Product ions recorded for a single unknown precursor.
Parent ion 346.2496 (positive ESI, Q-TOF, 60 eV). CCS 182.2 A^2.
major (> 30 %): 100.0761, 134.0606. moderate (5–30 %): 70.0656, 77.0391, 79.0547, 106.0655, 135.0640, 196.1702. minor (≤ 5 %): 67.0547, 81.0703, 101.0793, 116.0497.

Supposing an [M+H]+ ion, M works out to 346.2496 - 1.0073 = 345.2423 Da.
Accurate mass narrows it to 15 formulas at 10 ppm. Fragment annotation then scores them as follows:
C20H31N3O2 +2.0 ppm, 94%
C15H32ClN7 +4.5 ppm, 48%
C13H28FN9O +6.5 ppm, 55%
Selected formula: C20H31N3O2 (error +2.0 ppm, RDBE 7).
Top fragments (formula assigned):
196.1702 C12H22NO+, loss of C8H10N2O
134.0606 C8H8NO+, loss of C12H24N2O
106.0655 C7H8N+, loss of C13H24N2O2
100.0761 C5H10NO+, loss of C15H22N2O; methylene-morpholinium
79.0547 C6H7+, loss of C14H25N3O2
Assign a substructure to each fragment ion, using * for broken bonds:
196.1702 *CC1(CN2CCOCC2)CCCCC1
134.0606 *Cc1cccc(C(N)=O)c1
106.0655 *NCc1cccc(*)c1
100.0761 *CN1CCOCC1
Output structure C1CN(CC2(CNCc3cccc(C(N)=O)c3)CCCCC2)CCO1, formula C20H31N3O2.
